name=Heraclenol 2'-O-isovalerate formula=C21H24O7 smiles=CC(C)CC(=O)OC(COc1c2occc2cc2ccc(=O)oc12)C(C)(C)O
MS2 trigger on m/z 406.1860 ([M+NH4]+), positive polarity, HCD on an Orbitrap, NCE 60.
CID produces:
strong (>30%): 57.070 [C4H9+] 173.024 [C10H5O3+] 201.019 [C11H5O4+] 203.034 [C11H7O4+]
medium (5-30%): 65.039 [C5H5+] 67.054 [C5H7+] 85.065 [C5H9O+] 103.075 [C5H11O2+] 129.034 145.029 147.044 157.029 [C10H5O2+] 171.045 [C11H7O2+] 171.081 175.040 [C10H7O3+] 199.039 [C12H7O3+]
